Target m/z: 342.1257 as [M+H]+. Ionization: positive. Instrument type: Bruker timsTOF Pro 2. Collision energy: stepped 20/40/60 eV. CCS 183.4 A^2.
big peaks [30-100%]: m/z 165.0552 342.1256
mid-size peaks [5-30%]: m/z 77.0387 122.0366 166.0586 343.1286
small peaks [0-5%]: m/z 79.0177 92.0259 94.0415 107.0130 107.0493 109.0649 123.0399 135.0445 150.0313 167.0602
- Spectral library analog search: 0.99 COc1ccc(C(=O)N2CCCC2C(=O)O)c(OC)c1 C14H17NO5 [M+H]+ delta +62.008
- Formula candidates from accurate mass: C12H22Cl2FN5O (-0.4 ppm), C10H23N5O4S2 (-2.1 ppm), C18H16FN3O3 (+2.5 ppm), C13H16F5N3O2 (+6.3 ppm); 64 CHNOPSFCl formulas within 10 ppm
- what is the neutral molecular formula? C18H16FN3O3
- Assigned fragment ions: 165.0552 C9H9O3+, 135.0445 C8H7O2+, 77.0387 C6H5+
- Notes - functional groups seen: amide; methoxy; benzene ring; pyrazole; aryl fluoride
- Structural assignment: n1(-c2ccccc2F)cc(NC(=O)c2ccc(OC)cc2OC)cn1
